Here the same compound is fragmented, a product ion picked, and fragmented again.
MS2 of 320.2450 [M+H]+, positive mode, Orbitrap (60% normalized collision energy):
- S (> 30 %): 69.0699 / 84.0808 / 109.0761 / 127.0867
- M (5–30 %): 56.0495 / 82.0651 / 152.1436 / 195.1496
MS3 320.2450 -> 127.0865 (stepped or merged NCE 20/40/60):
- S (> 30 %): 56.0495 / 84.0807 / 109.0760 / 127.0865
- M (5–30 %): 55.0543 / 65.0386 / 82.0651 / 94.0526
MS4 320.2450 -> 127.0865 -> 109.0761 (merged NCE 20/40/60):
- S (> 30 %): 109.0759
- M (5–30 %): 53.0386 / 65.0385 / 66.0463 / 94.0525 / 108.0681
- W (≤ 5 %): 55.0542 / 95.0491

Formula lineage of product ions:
C17H30N5O+ -(C11H19N3)-> C6H11N2O+ -(H2O)-> C6H9N2+
Provide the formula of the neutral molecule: C17H29N5O
Output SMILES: CCc1cc(CNC(=O)NC2CCN(C3CCCC3)CC2)[nH]n1
